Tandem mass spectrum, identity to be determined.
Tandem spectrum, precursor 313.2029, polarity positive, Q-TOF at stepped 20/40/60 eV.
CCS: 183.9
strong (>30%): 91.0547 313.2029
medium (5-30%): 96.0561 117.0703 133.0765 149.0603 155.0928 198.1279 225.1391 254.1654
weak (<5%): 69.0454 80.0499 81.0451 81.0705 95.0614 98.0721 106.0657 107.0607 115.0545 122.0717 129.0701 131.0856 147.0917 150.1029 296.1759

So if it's [M+H]+, the molecule itself is 313.2029 - 1.0073 = 312.1956 Da.
20 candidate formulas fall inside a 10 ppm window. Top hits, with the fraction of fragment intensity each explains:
C15H25FN4O2 -1.7 ppm, 81%
C18H24N4O +2.0 ppm, 95%
C11H21FN10 +6.9 ppm, 85%
C15H28N4OS -8.8 ppm, 66%
Taking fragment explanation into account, C18H24N4O ranks highest (+2.0 ppm; RDBE 9).
Main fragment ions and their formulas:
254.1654 C16H20N3+, loss of C2H5NO
225.1391 C15H17N2+, loss of C3H8N2O
155.0928 C6H11N4O+, loss of C12H14
96.0561 C4H6N3+, loss of C14H19NO
91.0547 C7H7+, loss of C11H18N4O; benzyl/tropylium
Record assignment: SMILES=CNC(=O)Cn1cc(NC2CCC(Cc3ccccc3)C2)cn1; formula=C18H24N4O
